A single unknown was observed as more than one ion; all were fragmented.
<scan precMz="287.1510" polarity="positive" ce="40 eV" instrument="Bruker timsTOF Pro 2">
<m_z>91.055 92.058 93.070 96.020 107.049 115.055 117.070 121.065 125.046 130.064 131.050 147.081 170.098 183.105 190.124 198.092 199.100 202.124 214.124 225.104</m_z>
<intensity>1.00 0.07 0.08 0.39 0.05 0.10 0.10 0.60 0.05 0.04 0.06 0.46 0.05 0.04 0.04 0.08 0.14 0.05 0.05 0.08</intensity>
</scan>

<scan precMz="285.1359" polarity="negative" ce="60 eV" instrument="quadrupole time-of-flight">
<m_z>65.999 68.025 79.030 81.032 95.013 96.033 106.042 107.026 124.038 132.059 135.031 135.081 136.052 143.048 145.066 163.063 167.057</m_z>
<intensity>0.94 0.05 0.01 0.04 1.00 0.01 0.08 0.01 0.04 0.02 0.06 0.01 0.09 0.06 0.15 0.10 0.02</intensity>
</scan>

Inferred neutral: 286.1437 from 287.1510 as [M+H]+, 286.1432 from 285.1359 as [M-H]-
Q: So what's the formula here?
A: C15H18N4O2
Q: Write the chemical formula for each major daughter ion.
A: from the [M-H]- precursor, 163.063 C7H7N4O-; 145.066 C10H9O-; 136.052 C6H6N3O-; 135.031 C5H3N4O-; 68.025 C2H2N3-
Q: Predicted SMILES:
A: COc1ccccc1CC1CCCN1C(=O)c1c[nH]nn1
